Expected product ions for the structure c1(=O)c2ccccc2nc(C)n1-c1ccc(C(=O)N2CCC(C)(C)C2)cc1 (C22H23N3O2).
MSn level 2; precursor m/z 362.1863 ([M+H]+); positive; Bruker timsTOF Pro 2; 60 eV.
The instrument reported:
medium:
91.0549 103.0183 [C7H3O+] 104.0263 117.0581 [C8H7N+] 118.0659 [C8H8N+] 120.0451 [C7H6NO+] 145.0537 [C9H7NO+] 146.0607 [C9H8NO+] 159.1050 [C11H13N+]
large:
174.1288 [C12H16N+] 187.1000 [C12H13NO+] 243.1501
Collision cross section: 199.5
